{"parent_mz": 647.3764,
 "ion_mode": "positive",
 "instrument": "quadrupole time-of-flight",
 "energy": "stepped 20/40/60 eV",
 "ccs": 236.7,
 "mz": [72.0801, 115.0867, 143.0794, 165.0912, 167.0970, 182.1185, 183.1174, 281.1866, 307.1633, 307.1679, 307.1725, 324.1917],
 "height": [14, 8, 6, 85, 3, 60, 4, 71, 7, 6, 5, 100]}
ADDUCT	[2M+H]+
FORMULA	C16H25N3O4
PRECURSOR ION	C32H51N6O8+
SMILES	COc1ccc(CCNC(=O)C(NC(N)=O)C(C)C)cc1OC
